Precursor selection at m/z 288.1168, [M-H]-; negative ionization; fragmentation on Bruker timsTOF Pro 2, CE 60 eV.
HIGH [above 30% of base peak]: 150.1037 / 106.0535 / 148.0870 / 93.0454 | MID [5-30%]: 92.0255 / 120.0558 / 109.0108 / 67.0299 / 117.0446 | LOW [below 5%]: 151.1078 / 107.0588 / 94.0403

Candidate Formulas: C9H22Cl2FN5 (+1.5 ppm), C15H19N3OS (-2.8 ppm), C10H14F3N7 (-7.6 ppm), C10H17ClFN7 (+7.9 ppm); 26 CHNOPSFCl formulas within 10 ppm
Formula: C15H19N3OS
Precursor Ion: C15H18N3OS-
Smiles: Cc1ccc(CC(=O)N2CCCCC2c2ncc[nH]2)s1
Name: 1-[2-(1H-imidazol-2-yl)piperidin-1-yl]-2-(5-methylthiophen-2-yl)ethan-1-one
